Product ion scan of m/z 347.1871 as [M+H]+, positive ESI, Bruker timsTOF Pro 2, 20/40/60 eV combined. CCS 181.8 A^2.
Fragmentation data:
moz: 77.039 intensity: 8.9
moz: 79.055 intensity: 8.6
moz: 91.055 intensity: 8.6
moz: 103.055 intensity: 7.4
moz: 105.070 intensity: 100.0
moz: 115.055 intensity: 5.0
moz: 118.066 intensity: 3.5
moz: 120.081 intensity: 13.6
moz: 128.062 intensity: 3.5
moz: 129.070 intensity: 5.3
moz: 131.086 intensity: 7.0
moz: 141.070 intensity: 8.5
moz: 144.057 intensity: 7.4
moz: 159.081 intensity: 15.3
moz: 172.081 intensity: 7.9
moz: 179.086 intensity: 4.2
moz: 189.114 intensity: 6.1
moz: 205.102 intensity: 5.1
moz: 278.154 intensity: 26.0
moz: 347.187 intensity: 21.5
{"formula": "C21H22N4O", "smiles": "C(c1cccc(CNC(=O)C2CC2c2ccccc2C)c1)n1cncn1"}
